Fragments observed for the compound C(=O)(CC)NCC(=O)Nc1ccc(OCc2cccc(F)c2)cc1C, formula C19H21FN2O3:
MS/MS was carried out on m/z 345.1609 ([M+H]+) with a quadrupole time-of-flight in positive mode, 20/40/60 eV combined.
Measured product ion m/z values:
++ 5–30 %	86.0595 95.0730 109.0453 114.0555 122.0601 289.1348
+++ > 30 %	123.0681 232.1136
